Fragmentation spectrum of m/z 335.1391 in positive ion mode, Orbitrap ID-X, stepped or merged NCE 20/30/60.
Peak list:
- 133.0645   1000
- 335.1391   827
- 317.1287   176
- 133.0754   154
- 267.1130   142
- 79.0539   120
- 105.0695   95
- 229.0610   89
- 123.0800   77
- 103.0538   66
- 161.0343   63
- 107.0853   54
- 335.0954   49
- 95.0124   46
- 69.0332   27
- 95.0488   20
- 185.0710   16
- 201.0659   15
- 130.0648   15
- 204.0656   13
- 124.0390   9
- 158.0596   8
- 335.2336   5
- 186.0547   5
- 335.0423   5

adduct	[M+H]+
formula	C20H18N2O3
smiles	o1cccc1C(=O)Nc1cccc(NC(=O)c2ccc(CC)cc2)c1
name	N-{3-[(4-ethylbenzoyl)amino]phenyl}-2-furamide
